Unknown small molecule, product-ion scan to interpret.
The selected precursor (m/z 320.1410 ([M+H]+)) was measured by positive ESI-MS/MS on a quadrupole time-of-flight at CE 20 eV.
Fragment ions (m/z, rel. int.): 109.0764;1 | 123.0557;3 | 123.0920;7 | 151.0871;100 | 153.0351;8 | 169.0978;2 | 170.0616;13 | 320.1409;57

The [M+H]+ assignment implies a neutral mass of 320.1410 - 1.0073 = 319.1337 Da.
44 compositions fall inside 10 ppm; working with C16H18FN3O3 (+1.6 ppm; RDBE 9).
Diagnostic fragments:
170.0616 C8H9FNO2+, loss of C8H10N2O
153.0351 C8H6FO2+, loss of C8H13N3O
151.0871 C8H11N2O+, loss of C8H8FNO2
123.0920 C7H11N2+, loss of C9H8FNO3
123.0557 C6H7N2O+, loss of C10H12FNO2
These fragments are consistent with 5-fluoro-2-methoxy-N-[3-(4-methyl-1H-imidazol-2-yl)oxolan-3-yl]benzamide, C16H18FN3O3 (COc1ccc(F)cc1C(=O)NC1(c2nc(C)c[nH]2)CCOC1).
